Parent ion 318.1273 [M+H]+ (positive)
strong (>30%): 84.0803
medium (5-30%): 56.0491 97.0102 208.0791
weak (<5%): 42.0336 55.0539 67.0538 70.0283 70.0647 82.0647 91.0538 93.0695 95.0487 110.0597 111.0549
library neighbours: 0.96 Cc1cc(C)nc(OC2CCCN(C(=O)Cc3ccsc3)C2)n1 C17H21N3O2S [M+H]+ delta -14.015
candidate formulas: C14H13F2N7 (-0.1 ppm), C16H19N3O2S (+0.7 ppm), C10H25Cl2N5S (-2.4 ppm); 24 CHNOPSFCl formulas within 5 ppm
formula: C16H19N3O2S
fragments: 208.0791 C11H14NOS+; 97.0102 C5H5S+; 84.0803 C5H10N+
rdbe: 9
smiles: Cc1nccc(OC2CCCN(C(=O)Cc3ccsc3)C2)n1
instrument: Orbitrap ID-X
collision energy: NCE 60%
